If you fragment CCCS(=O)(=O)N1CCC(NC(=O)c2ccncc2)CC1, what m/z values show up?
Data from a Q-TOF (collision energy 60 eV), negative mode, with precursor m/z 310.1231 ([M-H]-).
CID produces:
strong, over 30%	78.035 [C5H4N-]
medium, 5 to 30%	63.963 [O2S-] 78.974 [HNO2S-] 79.982 [H2NO2S-] 147.056 [C8H7N2O-]
weak, up to 5%	96.047 [C5H6NO-] 120.045 [C7H6NO-] 120.048 [C4H10NOS-]
